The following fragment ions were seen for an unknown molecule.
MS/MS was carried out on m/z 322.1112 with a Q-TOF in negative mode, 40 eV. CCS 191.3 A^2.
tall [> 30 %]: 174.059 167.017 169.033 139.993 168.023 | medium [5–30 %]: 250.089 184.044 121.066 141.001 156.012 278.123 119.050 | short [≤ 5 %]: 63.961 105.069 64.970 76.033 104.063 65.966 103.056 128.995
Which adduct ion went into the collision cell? [M-H]-. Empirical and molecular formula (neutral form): C16H21NO4S. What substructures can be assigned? carboxylic acid; sulfonamide; benzene ring. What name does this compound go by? 3-{4-[(4,5-dimethyl-1,2,3,6-tetrahydropyridin-1-yl)sulfonyl]phenyl}propanoic acid. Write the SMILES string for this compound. CC1=C(C)CN(S(=O)(=O)c2ccc(CCC(=O)O)cc2)CC1.
